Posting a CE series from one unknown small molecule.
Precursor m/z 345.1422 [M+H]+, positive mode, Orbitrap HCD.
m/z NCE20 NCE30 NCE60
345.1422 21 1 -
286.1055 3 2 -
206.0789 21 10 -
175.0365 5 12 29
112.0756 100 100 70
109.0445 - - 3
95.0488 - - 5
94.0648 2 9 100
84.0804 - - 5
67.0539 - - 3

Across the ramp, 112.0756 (C6H10NO+) is the base peak at the low end and 94.0648 (C6H8N+) at the high end.
What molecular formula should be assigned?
C16H19F3N2O3
Which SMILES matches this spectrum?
CN(Cc1ccc(OC(F)(F)F)cc1)C(=O)C1CC2OCCC2N1
